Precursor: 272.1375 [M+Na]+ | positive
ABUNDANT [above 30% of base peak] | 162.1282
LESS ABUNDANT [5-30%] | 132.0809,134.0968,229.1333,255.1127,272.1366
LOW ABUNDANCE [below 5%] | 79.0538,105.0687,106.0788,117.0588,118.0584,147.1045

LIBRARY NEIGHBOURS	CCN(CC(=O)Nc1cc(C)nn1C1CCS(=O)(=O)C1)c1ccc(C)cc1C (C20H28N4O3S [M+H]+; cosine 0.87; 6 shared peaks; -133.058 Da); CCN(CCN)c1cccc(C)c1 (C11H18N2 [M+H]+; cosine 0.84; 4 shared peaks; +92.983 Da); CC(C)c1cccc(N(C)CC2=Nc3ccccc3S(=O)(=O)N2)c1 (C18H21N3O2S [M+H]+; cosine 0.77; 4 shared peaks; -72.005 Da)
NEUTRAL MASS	249.1477
FORMULA	C13H19N3O2
NEUTRAL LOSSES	H3N (ammonia) to 255.1127, CHNO (isocyanic acid) to 229.1333
SMILES	CCN(CC(=O)NC(N)=O)c1ccc(C)cc1C
INSTRUMENT	Bruker timsTOF Pro 2
COLLISION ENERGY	stepped 20/40/60 eV
CCS	171.2
